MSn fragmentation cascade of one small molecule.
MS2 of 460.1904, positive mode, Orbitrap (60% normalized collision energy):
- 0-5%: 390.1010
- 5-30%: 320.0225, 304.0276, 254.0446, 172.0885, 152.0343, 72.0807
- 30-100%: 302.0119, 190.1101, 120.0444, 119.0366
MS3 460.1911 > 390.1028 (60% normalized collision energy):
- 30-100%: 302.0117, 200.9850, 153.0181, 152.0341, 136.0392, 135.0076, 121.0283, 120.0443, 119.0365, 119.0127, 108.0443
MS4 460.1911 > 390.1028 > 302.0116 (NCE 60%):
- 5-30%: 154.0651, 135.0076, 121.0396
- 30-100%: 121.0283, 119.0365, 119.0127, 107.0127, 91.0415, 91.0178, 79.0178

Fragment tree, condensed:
C23H30N3O5S+ -(CH12NO2)-> C22H18N2O3S+
{"adduct": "[M+H]+", "formula": "C23H29N3O5S", "smiles": "CC(C)CCOc1ccc(S(=O)(=O)Nc2ccc(C(=O)N3CCCC3)cc2)cc1C(N)=O", "name": "2-(isopentyloxy)-5-{[4-(1-pyrrolidinylcarbonyl)anilino]sulfonyl}benzamide"}
